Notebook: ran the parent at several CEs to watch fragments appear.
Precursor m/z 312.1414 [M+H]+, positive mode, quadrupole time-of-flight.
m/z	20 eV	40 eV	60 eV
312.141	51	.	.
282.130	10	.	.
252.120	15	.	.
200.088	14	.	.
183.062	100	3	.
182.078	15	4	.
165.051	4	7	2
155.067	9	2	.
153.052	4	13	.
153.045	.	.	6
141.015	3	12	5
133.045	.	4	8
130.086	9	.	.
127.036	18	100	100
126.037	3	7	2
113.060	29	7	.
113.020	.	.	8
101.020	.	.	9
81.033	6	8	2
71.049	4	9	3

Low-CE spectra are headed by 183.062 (C10H9F2O+); high-CE spectra are headed by 127.036 (C7H5F2+).
1. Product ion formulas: 282.130 C15H18F2NO2+, 252.120 C14H16F2NO+, 200.088 C10H12F2NO+, 183.062 C10H9F2O+, 182.078 C10H10F2N+, 153.052 C9H7F2+, 141.015 C7H3F2O+, 127.036 C7H5F2+
2. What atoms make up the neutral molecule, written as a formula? C16H19F2NO3
3. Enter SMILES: Fc1cc(C2OCCC2NC(C(=O)OC)C2CC2)ccc1F
